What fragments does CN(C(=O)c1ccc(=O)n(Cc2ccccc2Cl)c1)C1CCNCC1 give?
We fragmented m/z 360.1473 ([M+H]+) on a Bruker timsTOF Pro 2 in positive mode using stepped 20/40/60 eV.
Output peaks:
large (> 30 %): 125.016; 246.032; 360.148
medium (5–30 %): 84.081; 277.074
small (≤ 5 %): 89.039
Collision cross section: 188.2
